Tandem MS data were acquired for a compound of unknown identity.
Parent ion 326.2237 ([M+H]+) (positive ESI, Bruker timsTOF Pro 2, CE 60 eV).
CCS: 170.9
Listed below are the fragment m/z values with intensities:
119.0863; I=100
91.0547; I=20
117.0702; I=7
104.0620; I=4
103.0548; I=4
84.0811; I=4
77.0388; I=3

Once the [M+H]+ adduct is accounted for, M = 326.2237 - 1.0073 = 325.2164 Da.
Filtering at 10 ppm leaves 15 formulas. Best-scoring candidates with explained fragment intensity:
C17H28FN3O2 -0.4 ppm, 100%
C20H27N3O +3.1 ppm, 100%
C13H24FN9 +7.9 ppm, 100%
Spectrum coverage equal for C20H27N3O and C13H24FN9. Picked C20H27N3O, +3.1 ppm, RDBE 9.
With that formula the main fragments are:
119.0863 C9H11+, loss of C11H17N3O
117.0702 C9H9+, loss of C11H19N3O
104.0620 C8H8+, loss of C12H20N3O
103.0548 C8H7+, loss of C12H21N3O
91.0547 C7H7+, loss of C13H21N3O; benzyl/tropylium
84.0811 C5H10N+, loss of C15H18N2O
77.0388 C6H5+, loss of C14H23N3O; phenyl
Fragment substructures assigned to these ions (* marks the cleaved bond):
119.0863 *Cc1ccc(C)cc1C
117.0702 *Cc1ccc(C)cc1C
104.0620 *c1ccc(C)cc1C
103.0548 *c1ccc(C)cc1C
The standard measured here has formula C20H27N3O and structure Cc1ccc(CCC(=O)N2CCCC2Cn2ccnc2C)c(C)c1.
